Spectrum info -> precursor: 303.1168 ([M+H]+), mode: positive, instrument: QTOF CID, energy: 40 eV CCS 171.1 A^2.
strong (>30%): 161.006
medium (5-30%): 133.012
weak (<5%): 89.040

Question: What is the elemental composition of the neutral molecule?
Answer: C16H18N2O2S
Question: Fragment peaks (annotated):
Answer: 161.006 C9H5OS+, 133.012 C8H5S+
Question: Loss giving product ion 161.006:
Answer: C7H14N2O
Question: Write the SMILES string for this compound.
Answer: CC(=O)N1CCC(CNC(=O)c2csc3ccccc23)C1
Question: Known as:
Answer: N-[(1-acetylpyrrolidin-3-yl)methyl]-1-benzothiophene-3-carboxamide
